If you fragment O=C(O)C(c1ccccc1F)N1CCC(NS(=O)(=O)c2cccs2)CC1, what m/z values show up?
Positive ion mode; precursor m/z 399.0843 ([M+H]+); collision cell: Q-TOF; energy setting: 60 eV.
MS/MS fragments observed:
- +++ over 30%: 97.046 [C6H6F+] 125.041
- ++ 5 to 30%: 77.039 [C6H5+] 84.081 [C5H10N+] 105.034 109.046 [C7H6F+] 133.029 153.035 [C8H6FO2+]
- + up to 5%: 136.056 [C8H7FN+] 149.077 [C10H10F+]
Ion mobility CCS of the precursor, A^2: 186.2
